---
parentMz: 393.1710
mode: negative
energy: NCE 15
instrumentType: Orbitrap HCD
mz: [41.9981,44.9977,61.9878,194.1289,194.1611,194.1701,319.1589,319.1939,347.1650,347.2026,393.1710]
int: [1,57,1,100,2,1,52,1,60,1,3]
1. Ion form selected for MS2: [M+HCOO]-
2. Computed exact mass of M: 348.1732
3. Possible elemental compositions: C16H24N6OS (-1.2 ppm), C11H27F2N4O4P (-2.9 ppm), C13H25FN6O2S (-4.5 ppm); 24 CHNOPSFCl formulas within 5 ppm
4. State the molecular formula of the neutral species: C16H24N6OS
5. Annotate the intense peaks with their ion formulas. 347.1650 C16H23N6OS-
6. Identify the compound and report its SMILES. Cc1csc(CCNC(=O)CC2(Cn3cnnn3)CCCCC2)n1
